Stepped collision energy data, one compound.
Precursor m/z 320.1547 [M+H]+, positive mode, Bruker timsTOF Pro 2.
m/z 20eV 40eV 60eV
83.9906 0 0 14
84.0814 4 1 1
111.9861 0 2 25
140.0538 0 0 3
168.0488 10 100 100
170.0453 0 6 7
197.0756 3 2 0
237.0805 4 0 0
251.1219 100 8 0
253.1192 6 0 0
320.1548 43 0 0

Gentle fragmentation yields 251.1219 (C13H19N2OS+) as the main ion, while stronger fragmentation makes 168.0488 (C8H10NOS+) the main ion.
Fragments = 251.1219 C13H19N2OS+, 168.0488 C8H10NOS+, 111.9861 C4H2NOS+, 83.9906 C3H2NS+
Formula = C15H21N5OS
Smiles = CC(C)(C)c1nc(C(=O)N2CCCC(n3cncn3)C2)cs1
